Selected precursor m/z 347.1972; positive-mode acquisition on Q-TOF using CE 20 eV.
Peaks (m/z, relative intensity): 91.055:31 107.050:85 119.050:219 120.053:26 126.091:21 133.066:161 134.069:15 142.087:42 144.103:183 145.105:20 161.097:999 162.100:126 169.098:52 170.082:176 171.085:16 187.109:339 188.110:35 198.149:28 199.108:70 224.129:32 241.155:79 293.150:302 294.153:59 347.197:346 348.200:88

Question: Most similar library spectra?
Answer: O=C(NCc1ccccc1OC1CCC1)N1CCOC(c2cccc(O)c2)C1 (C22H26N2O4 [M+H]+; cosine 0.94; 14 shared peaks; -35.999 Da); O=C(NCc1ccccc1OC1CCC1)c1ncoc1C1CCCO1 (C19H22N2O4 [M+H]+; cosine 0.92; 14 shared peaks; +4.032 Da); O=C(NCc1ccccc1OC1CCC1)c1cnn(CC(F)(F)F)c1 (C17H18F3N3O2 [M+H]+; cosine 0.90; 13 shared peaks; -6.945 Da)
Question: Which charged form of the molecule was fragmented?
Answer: [M+H]+
Question: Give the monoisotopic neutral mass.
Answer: 346.1893
Question: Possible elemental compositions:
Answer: C19H26N2O4 (+1.9 ppm), C20H22N6 (-1.9 ppm), C9H28Cl2N10 (+6.9 ppm), C16H30N2O4S (-7.8 ppm); 38 CHNOPSFCl formulas within 10 ppm
Question: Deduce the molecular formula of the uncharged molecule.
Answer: C19H26N2O4
Question: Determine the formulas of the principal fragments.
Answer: 293.150 C15H21N2O4+; 187.109 C8H15N2O3+; 161.097 C11H13O+; 144.103 C7H14NO2+; 119.050 C8H7O+
Question: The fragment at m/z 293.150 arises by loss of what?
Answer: C4H6
Question: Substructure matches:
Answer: carboxylic acid; urea; benzene ring; piperidine
Question: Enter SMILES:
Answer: CC1CC(C(=O)O)CN(C(=O)NCc2ccccc2OCC2CC2)C1
